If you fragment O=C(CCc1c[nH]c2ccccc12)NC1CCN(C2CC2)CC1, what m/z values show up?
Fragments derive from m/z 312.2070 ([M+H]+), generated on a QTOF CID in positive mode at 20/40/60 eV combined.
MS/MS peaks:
70.0654 4 C4H8N+
96.0812 5 C6H10N+
103.0546 3
124.1126 35 C8H14N+
126.0918 3 C7H12NO+
130.0656 80 C9H8N+
141.1390 5 C8H17N2+
255.1487 3 C16H19N2O+
312.2077 100 C19H26N3O+
Ion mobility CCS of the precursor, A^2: 170.8
